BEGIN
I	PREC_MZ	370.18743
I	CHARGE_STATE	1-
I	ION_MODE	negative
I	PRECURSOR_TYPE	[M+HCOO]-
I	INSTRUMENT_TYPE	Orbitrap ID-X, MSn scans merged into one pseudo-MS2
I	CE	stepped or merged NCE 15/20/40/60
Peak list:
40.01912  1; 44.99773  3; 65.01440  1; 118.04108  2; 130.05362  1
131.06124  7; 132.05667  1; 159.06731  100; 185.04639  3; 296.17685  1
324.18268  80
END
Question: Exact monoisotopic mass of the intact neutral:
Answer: 325.1903
Question: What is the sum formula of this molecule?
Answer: C18H23N5O
Question: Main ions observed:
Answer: 324.18268 C18H22N5O-, 159.06731 C8H7N4-, 131.06124 C8H7N2-
Question: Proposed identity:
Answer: 2-(octahydro-1H-indol-3-yl)-N-[5-(1H-pyrazol-3-yl)pyridin-3-yl]acetamide
Question: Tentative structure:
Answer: O=C(CC1CNC2CCCCC12)Nc1cncc(-c2ccn[nH]2)c1
